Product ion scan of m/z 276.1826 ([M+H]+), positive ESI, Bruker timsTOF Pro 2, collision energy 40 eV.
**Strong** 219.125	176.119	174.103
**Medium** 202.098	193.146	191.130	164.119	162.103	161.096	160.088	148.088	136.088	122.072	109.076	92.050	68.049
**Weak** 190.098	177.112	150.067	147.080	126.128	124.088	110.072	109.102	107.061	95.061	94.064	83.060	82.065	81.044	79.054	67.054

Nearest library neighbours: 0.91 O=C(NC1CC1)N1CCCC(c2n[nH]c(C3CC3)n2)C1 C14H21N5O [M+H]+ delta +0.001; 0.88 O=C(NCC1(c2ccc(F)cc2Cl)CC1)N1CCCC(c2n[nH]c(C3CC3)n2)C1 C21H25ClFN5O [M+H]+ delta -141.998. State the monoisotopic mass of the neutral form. 275.1746. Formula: C14H21N5O. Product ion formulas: 219.125 C11H15N4O+; 176.119 C10H14N3+; 174.103 C10H12N3+. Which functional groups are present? urea, piperidine. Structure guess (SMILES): C=CCNC(=O)N1CCCC(c2n[nH]c(C3CC3)n2)C1.
